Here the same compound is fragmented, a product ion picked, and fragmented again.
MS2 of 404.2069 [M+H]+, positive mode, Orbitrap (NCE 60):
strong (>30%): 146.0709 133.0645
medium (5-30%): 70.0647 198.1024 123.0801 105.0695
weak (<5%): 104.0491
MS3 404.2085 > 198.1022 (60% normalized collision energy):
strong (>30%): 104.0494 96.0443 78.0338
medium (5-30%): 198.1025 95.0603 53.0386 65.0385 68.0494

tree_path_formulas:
C23H26N5O2+ -(C11H14N2O2)-> C12H12N3+
Formula	C23H25N5O2
Smiles	Cc1cc(C)cc(C(=O)NCC(=O)N2CCCC2c2nc(-c3ccccc3)n[nH]2)c1
